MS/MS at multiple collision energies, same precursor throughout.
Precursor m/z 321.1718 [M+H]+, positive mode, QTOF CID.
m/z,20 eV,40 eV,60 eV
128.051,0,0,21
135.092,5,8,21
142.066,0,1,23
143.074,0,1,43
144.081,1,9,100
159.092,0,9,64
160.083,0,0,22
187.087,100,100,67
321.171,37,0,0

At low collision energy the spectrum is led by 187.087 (C11H11N2O+); at high energy, 144.081 (C10H10N+) takes over.
Assigned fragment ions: 187.087 C11H11N2O+, 159.092 C10H11N2+, 144.081 C10H10N+, 143.074 C10H9N+, 142.066 C10H8N+, 135.092 C8H11N2+, 128.051 C9H6N+
Q: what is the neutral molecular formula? C19H20N4O
Elucidated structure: Cc1cc(C(=O)NC2CCCc3c2cnn3C)c2ccccc2n1
